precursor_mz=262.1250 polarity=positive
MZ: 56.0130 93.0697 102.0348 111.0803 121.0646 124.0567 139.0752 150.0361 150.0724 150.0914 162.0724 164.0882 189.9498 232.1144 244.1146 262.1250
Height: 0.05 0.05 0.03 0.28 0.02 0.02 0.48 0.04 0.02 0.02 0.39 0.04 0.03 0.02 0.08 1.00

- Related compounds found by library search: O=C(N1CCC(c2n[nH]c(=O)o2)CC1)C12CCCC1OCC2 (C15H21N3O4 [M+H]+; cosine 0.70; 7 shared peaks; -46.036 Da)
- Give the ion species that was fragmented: [M+H]+
- Which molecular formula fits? C12H17F2NO3
- Can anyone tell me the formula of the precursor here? C12H18F2NO3+
- Which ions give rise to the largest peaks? 244.1146 C12H16F2NO2+, 164.0882 C7H12F2NO+, 162.0724 C7H10F2NO+, 150.0361 C5H6F2NO2+, 139.0752 C8H11O2+, 111.0803 C7H11O+, 93.0697 C7H9+, 56.0130 C2H2NO+
- Which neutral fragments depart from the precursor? H2O (water) to 244.1146
- Unsaturation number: 4
- Structure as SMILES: CC1(C)OCC2CC21C(=O)N1CC(OC(F)F)C1
- Instrument: Orbitrap ID-X
- Which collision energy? NCE 20%
